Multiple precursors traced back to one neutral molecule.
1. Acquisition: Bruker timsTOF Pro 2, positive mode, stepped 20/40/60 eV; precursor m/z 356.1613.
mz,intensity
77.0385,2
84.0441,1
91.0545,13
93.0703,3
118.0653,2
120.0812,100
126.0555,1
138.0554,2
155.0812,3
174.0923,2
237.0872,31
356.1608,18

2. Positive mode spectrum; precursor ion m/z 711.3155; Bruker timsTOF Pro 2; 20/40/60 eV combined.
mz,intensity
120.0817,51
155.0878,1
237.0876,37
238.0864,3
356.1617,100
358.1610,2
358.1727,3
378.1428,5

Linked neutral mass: 355.1540 from 356.1613 as [M+H]+; 355.1541 from 711.3155 as [2M+H]+
Q: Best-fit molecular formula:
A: C19H21N3O4
Q: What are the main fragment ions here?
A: from the [M+H]+ precursor, 237.0872 C11H13N2O4+; 120.0812 C8H10N+; 91.0545 C7H7+
Q: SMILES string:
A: Cc1ccc(N2CC(C(=O)N3CC(c4cc(CO)on4)C3)CC2=O)cc1
